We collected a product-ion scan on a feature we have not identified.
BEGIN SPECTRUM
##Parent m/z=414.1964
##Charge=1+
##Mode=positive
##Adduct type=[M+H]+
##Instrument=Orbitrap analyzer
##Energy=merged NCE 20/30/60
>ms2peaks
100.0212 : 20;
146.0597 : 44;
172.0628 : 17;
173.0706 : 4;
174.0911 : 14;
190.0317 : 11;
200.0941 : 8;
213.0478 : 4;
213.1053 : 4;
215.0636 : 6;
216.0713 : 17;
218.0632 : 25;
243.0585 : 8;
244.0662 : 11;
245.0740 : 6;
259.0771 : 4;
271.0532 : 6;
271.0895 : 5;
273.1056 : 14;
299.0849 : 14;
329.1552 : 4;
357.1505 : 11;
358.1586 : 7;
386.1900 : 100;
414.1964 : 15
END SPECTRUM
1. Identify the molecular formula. C21H27N5O2S
2. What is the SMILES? CCOc1ccc(-n2nnc(-c3nc(C)c(C(=O)NCCC(C)C)s3)c2C)cc1
